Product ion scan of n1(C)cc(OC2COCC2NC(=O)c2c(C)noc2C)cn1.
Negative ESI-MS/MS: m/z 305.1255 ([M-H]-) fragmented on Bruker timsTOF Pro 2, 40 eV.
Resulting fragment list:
* 78.0335 5 (C5H4N-)
* 82.0309 7 (C4H4NO-)
* 96.0454 56 (C5H6NO-)
* 97.0414 100 (C4H5N2O-)
* 148.0375 5
* 207.0731 4
* 207.0786 8 (C10H11N2O3-)
* 208.0761 4
